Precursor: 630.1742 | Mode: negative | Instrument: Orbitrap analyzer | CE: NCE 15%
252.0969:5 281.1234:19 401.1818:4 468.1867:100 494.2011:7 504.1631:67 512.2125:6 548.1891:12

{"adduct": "[M+HCOO]-", "candidate_formulas": "C25H33Cl2N5O7 (+0.5 ppm), C17H37Cl2N7O9S (+1.6 ppm), C26H33F2N3O6S2 (-3.2 ppm), C18H38Cl2FN7O5S2 (+3.9 ppm), C34H29F2NO4S (-4.3 ppm); 323 CHNOPSFCl formulas within 5 ppm", "formula": "C25H33Cl2N5O7", "fragments": "548.1891 C25H31ClN5O7-", "rdbe": "11", "class": "Peptidomimetics / Hybrid peptides", "name": "Astin A", "smiles": "OCC1NC(=O)C(CC)NC(=O)C2C(Cl)C(Cl)CN2C(=O)C(C(C)O)NC(=O)CC(c2ccccc2)NC1=O", "reported_from": "Aster tataricus"}
